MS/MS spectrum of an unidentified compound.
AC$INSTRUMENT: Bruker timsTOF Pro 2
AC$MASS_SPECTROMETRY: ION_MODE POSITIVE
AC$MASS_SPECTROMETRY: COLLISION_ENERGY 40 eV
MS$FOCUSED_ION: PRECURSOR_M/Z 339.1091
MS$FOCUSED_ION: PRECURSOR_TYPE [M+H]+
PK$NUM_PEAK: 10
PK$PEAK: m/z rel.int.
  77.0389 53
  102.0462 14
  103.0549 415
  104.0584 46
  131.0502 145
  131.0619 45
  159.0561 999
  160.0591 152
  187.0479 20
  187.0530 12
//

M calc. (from [M+H]+): 339.1091 - 1.0073 = 338.1018 Da
My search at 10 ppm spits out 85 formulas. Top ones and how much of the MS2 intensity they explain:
C17H14N4O4 +0.9 ppm, 100%
C10H14N10O2S -1.1 ppm, 100%
C14H15FN4O5 -2.4 ppm, 100%
C12H15ClN8O2 +3.5 ppm, 100%
C11H15N8O3P +4.0 ppm, 100%
Tie-break: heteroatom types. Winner C17H14N4O4 (+0.9 ppm, RDBE 13); runner-up C10H14N10O2S needs more element kinds.
Fragment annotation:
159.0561 C9H7N2O+, loss of C8H8N2O3
131.0619 C8H7N2+, loss of C9H8N2O4
131.0502 C9H7O+, loss of C8H8N4O3
77.0389 C6H5+, loss of C11H10N4O4; phenyl
Matched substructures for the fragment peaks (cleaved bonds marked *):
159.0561 *Cc1n[nH]c(=O)c2ccccc12
Structure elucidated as Cc1c(NC(=O)Cc2n[nH]c(=O)c3ccccc23)cccc1[N+](=O)[O-]; its formula is C17H14N4O4.
